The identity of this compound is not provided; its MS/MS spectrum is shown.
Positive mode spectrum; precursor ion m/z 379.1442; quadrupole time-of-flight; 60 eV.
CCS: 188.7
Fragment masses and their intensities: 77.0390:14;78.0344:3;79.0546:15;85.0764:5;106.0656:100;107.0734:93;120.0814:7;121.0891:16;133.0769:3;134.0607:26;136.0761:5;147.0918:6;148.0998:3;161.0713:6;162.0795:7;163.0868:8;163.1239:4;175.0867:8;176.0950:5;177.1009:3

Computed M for [M+H]+: 379.1442 - 1.0073 = 378.1369
formula_candidates=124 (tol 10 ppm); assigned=C17H22N4O4S; error=+2.0 ppm; rdbe=9
So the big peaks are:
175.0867 C10H11N2O+, loss of C7H12N2O3S
163.0868 C9H11N2O+, loss of C8H12N2O3S
162.0795 C9H10N2O+, loss of C8H13N2O3S
134.0607 C8H8NO+, loss of C9H15N3O3S
107.0734 C7H9N+, loss of C10H14N3O4S
106.0656 C7H8N+, loss of C10H15N3O4S
77.0390 C6H5+, loss of C11H18N4O4S
Give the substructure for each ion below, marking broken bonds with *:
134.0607 *C(=O)c1ccc(C)nc1C
107.0734 *c1ccc(C)nc1C
106.0656 *c1ccc(C)nc1C
Candidate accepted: Cc1ccc(C(=O)N2CCN(S(=O)(=O)c3c(C)noc3C)CC2)c(C)n1, C17H22N4O4S.
